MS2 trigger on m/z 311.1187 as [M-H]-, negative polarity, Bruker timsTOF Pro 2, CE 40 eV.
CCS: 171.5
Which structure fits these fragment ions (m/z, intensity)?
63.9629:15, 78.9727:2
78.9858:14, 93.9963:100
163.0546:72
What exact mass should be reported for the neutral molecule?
312.1256
Give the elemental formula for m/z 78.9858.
CH3O2S-
Single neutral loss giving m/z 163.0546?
C8H8N2O
Deduce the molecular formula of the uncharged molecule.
C13H20N4O3S
Which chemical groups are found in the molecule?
sulfonamide; urea; pyridine; piperazine
Which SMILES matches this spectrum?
CC(NC(=O)N1CCN(S(C)(=O)=O)CC1)c1cccnc1
